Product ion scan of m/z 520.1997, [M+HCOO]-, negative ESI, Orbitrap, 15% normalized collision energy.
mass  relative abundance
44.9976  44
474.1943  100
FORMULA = C26H26FN5O3
FRAGMENTS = 474.1943 C26H25FN5O3-
NEUTRAL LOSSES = CH2O2 (formic acid from the adduct) to 474.1943
SMILES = c1(F)ccc(CN2CCCn3nc(C(=O)NCCc4c[nH]c5ccc(OC)cc45)cc3C2=O)cc1
